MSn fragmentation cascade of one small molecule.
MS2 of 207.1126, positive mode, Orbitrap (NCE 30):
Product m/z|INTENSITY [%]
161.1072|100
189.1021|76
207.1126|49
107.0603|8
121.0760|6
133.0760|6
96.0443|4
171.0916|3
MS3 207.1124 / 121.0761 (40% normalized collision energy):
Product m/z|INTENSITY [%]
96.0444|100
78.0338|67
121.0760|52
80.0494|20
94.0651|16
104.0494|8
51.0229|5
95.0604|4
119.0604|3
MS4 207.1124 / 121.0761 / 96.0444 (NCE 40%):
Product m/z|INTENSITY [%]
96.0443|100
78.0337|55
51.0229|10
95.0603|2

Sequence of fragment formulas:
C11H15N2O2+, minus C4H6O2 gives C7H9N2+
Precursor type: [M+H]+
What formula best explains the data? C11H14N2O2
Compound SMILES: C1CCC(C(=O)O)CN1c1ccccn1
